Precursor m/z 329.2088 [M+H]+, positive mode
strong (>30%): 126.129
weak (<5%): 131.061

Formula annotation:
C17H24N6O
Best-matching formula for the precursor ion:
C17H25N6O+
Identify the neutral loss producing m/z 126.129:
C9H9N5O
Notes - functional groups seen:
amide, tertiary amine, benzene ring
Putative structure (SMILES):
CC(C(=O)NCc1ccc(-c2nnn[nH]2)cc1)N1CCCCCC1
Which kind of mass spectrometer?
Bruker timsTOF Pro 2
CE:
40 eV
CCS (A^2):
188.8
